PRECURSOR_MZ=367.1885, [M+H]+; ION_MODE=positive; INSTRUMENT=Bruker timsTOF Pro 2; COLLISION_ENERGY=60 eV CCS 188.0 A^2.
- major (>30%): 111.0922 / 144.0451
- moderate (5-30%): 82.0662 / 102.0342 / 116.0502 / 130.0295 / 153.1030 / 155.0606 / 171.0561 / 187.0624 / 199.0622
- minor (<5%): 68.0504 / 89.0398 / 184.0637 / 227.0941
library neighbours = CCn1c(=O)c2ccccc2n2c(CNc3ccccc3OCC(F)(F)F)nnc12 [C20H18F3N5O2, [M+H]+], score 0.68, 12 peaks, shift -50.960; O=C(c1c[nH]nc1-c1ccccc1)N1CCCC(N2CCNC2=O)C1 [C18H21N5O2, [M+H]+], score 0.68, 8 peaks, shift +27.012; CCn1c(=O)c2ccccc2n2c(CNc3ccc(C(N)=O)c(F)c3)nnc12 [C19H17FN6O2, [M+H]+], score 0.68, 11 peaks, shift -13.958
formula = C19H22N6O2
fragments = 227.0941 C12H11N4O+; 199.0622 C10H7N4O+; 187.0624 C9H7N4O+; 184.0637 C9H6N5+; 153.1030 C8H13N2O+; 111.0922 C6H11N2+; 82.0662 C5H8N+
smiles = CCn1c(=O)c2ccccc2n2c(CN3C4CCC3CC(=O)NC4)nnc12
